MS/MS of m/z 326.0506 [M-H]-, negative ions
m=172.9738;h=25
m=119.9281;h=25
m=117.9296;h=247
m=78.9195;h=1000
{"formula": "C13H18BrN3O2", "fragments": "78.9195 Br-", "groups": "amide; alcohol; pyrrolidine; pyrazole; aryl bromide", "smiles": "CCc1n[nH]c(C(=O)N2CCC(O)(C3CC3)C2)c1Br", "instrument": "Bruker timsTOF Pro 2", "collision_energy": "60 eV", "ccs": "168.3"}
